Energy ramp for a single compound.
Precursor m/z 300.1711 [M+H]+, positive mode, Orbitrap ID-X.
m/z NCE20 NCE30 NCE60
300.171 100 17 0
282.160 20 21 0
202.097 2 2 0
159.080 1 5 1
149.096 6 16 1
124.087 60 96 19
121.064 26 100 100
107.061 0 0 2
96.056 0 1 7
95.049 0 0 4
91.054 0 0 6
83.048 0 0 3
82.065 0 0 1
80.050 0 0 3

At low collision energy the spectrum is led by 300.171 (C17H22N3O2+); at high energy, 121.064 (C8H9O+) takes over.
1. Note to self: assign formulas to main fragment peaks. 282.160 C17H20N3O+; 149.096 C10H13O+; 124.087 C6H10N3+; 121.064 C8H9O+
2. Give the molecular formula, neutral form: C17H21N3O2
3. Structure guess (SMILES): COc1ccc(CC(C)C(=O)Nc2cc(C3CC3)[nH]n2)cc1
